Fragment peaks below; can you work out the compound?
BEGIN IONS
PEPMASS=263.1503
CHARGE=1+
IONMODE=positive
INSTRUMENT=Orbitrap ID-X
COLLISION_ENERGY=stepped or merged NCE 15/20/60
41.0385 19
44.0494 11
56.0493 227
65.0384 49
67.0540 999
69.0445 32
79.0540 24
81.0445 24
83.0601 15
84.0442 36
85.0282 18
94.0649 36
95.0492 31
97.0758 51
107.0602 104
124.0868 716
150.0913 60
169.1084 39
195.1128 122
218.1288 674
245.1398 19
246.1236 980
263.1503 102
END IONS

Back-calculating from [M+H]+, 263.1503 - 1.0073 yields a neutral mass of 262.1430 Da.
For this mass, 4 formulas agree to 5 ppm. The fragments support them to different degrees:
C13H18N4O2 +0.2 ppm, 100%
C13H26OS2 +2.0 ppm, 24%
C8H19ClN8 +3.4 ppm, 51%
C10H19FN4O3 -4.2 ppm, 54%
Formula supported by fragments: C13H18N4O2, +0.2 ppm, RDBE 7.
Assigned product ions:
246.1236 C13H16N3O2+, loss of ammonia (H3N)
218.1288 C12H16N3O+, loss of formamide (or NH3 + CO) (CH3NO)
195.1128 C10H15N2O2+, loss of C3H4N2
150.0913 C9H12NO+, loss of C4H7N3O
124.0868 C6H10N3+, loss of C7H9NO2
107.0602 C6H7N2+, loss of C7H12N2O2
97.0758 C5H9N2+, loss of C8H10N2O2
67.0540 C5H7+, loss of C8H12N4O2
56.0493 C3H6N+, loss of C10H13N3O2
All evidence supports C13H18N4O2 with the connectivity CC(Cn1cccn1)(NC(=O)C1CC=CC1)C(N)=O.
Spatial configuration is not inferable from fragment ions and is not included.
